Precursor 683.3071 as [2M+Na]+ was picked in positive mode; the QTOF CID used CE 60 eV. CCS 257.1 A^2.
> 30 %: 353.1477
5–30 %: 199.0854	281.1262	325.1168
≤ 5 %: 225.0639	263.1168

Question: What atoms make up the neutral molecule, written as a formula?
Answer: C18H22N2O4
Question: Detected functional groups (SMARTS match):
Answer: ester, amide, lactam, benzene ring
Question: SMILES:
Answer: CCOC(=O)C1(C(=O)Nc2cccc(N3CCCC3=O)c2)CCC1
Question: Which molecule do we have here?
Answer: ethyl 1-{[3-(2-oxopyrrolidin-1-yl)phenyl]carbamoyl}cyclobutane-1-carboxylate
